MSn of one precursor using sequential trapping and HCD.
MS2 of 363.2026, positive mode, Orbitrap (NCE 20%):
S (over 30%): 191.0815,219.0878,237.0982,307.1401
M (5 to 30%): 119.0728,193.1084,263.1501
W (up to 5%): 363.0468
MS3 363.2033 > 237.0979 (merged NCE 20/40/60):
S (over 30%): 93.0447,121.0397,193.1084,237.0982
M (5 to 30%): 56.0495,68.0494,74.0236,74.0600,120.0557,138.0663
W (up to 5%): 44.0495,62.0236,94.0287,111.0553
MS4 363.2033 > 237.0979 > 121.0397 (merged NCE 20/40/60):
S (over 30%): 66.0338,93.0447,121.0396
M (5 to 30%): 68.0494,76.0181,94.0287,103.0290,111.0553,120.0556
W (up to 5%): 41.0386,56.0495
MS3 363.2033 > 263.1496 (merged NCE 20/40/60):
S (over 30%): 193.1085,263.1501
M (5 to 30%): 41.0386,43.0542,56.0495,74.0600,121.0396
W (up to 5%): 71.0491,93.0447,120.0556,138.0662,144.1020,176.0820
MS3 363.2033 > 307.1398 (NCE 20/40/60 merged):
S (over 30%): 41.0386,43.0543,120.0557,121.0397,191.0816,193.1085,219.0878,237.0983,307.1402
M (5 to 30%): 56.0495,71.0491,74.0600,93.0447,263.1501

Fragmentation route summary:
C18H27N4O4+ -(C8H14O)-> C10H13N4O3+ -(C4H8N2O2)-> C6H5N2O+
C18H27N4O4+ -(C5H8O2)-> C13H19N4O2+
C18H27N4O4+ -(C4H8)-> C14H19N4O4+
adduct: [M+H]+
formula: C18H26N4O4
smiles: CC(C)C(=O)Nc1ncccc1C(=O)NC1CN(C(=O)OC(C)(C)C)C1
